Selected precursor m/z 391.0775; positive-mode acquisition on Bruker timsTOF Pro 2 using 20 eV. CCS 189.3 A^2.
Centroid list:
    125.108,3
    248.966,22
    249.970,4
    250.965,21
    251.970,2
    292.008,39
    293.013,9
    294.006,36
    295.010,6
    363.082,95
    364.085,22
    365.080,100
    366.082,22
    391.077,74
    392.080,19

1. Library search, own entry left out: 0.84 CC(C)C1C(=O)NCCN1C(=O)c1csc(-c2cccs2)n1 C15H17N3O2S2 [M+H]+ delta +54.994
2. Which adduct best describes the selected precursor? [M+H]+
3. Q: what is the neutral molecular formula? C17H19BrN4O2
4. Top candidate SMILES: CC(C)C1C(=O)NCCN1C(=O)c1cn(-c2ccc(Br)cc2)cn1
